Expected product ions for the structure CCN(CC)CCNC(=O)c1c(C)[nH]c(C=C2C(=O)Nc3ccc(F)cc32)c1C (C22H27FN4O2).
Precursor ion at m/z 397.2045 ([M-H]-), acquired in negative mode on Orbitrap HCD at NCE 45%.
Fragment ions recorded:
41.998; 11
135.031; 3
254.085; 3
255.093; 100
268.100; 3
296.083; 13
310.099; 5
397.202; 15
